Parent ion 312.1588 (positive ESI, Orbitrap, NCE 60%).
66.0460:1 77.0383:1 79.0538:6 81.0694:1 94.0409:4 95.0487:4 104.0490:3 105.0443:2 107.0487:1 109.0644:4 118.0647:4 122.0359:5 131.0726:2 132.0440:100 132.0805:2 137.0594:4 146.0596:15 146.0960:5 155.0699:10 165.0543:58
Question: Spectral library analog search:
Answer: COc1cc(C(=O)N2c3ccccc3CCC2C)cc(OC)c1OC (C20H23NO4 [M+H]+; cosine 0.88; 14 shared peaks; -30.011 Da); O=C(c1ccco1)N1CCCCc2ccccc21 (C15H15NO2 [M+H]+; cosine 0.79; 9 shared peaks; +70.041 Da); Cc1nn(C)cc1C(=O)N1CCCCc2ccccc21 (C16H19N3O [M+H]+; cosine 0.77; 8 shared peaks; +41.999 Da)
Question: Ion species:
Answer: [M+H]+
Question: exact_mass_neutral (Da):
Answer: 311.1521
Question: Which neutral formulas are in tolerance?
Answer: C11H25N3O5S (+0.1 ppm), C19H21NO3 (-2.0 ppm), C12H27ClN3O2P (-4.6 ppm); 15 CHNOPSFCl formulas within 5 ppm
Question: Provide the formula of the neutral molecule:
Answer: C19H21NO3
Question: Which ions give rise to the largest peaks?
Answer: 165.0543 C9H9O3+; 146.0960 C10H12N+; 146.0596 C9H8NO+; 132.0440 C8H6NO+; 79.0538 C6H7+
Question: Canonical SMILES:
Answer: COc1ccc(C(=O)N2CCCCc3ccccc32)cc1OC
Question: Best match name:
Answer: 1-(3,4-dimethoxybenzoyl)-2,3,4,5-tetrahydro-1H-1-benzazepine
